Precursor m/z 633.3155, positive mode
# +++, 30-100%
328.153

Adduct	[2M+Na]+
Formula	C17H23NO4
Rdbe	7
Instrument	Bruker timsTOF Pro 2
Collision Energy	20 eV
Ccs	246.7
